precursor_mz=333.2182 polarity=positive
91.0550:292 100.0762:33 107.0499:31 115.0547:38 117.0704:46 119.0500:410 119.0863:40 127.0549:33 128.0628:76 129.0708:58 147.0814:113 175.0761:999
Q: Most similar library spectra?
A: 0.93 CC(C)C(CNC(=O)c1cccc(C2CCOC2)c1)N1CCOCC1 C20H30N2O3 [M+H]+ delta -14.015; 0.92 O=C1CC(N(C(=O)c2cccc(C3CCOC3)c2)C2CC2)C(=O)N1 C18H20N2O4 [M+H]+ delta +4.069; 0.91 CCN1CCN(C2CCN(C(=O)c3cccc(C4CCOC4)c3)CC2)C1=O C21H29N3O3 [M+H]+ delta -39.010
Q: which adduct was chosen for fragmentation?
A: [M+H]+
Q: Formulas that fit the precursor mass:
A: C12H28N8OS (+0.7 ppm), C18H33ClO3 (-2.7 ppm), C19H28N2O3 (+2.8 ppm), C19H28F4 (-5.4 ppm); 18 CHNOPSFCl formulas within 10 ppm
Q: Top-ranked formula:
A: C19H28N2O3
Q: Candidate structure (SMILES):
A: CC(CNC(=O)c1cccc(C2CCOC2)c1)CN1CCOCC1
Q: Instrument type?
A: Bruker timsTOF Pro 2
Q: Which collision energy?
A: 60 eV
Q: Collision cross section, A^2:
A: 184.0
